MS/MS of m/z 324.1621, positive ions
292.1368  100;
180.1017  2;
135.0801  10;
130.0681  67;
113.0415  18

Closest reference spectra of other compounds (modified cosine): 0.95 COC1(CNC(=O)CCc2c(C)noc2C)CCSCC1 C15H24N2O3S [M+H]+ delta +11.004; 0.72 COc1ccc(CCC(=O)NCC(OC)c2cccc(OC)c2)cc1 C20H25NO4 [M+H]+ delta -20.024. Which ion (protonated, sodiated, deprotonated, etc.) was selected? [M+H]+. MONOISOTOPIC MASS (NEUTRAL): 323.1555. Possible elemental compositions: C18H18FN5 (+0.6 ppm), C10H19F6N5 (+1.1 ppm), C17H25NO3S (-2.1 ppm), C7H21ClF3N9 (-3.8 ppm), C10H25N7OS2 (-4.3 ppm); 12 CHNOPSFCl formulas within 5 ppm. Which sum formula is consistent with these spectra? C17H25NO3S. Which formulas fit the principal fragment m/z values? 292.1368 C16H22NO2S+; 135.0801 C9H11O+; 130.0681 C6H12NS+; 113.0415 C6H9S+. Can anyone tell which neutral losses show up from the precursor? CH4O (methanol) to 292.1368. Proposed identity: 2-(4-Ethoxyphenyl)-N-[(4-methoxythian-4-yl)methyl]acetamide. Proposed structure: CCOc1ccc(CC(=O)NCC2(OC)CCSCC2)cc1. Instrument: Orbitrap ID-X. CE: NCE 20.
